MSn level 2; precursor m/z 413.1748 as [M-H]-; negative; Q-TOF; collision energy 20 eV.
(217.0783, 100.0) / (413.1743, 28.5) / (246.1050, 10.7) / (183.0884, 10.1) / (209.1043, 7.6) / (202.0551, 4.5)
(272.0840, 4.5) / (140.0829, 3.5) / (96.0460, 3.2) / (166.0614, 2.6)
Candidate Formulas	C13H29ClFN8O2P (-0.7 ppm), C20H23FN6O3 (+1.2 ppm), C15H27ClN10S (-2.1 ppm); 125 CHNOPSFCl formulas within 10 ppm
Formula	C20H23FN6O3
Fragments	246.1050 C13H13FN3O-, 217.0783 C12H10FN2O-, 183.0884 C7H11N4O2-
Smiles	COCCn1cc(NC(=O)N2CCCC(c3nc(-c4cccc(F)c4)no3)C2)cn1
